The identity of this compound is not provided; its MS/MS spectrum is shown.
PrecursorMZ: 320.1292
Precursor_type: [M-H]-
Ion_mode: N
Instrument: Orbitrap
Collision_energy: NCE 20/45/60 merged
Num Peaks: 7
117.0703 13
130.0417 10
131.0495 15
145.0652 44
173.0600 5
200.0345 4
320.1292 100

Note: [M-H]- assumed; M = 320.1292 + 1.0073 = 321.1365 Da.
My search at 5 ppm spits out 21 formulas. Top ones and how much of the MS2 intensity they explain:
C20H19NO3 -0.1 ppm, 100%
C11H21FN5O3P -0.4 ppm, 100%
C10H17F2N7O3 +1.2 ppm, 100%
C15H20ClN5O +2.6 ppm, 96%
C17H20FNO4 -3.6 ppm, 100%
Parsimony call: C20H19NO3 (-0.1 ppm, RDBE 12) beats C10H17F2N7O3, which covers the fragments equally but needs more heteroatom kinds.
Interpreting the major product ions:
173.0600 C11H9O2-, loss of C9H9NO
145.0652 C10H9O-, loss of C10H9NO2
131.0495 C9H7O-, loss of C11H11NO2
130.0417 C9H6O-, loss of C11H12NO2
117.0703 C9H9-, loss of C11H9NO3
It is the C20H19NO3 compound drawn as CC(=O)C1=C(O)C(=O)N(C(C)c2ccccc2)C1c1ccccc1.
Isomers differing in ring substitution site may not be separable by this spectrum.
